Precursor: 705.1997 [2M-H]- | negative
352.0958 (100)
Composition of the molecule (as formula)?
C17H20ClNO5
Major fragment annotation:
352.0958 C17H19ClNO5-
MS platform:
Bruker timsTOF Pro 2
Collision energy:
20 eV
Collision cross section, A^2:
252.8
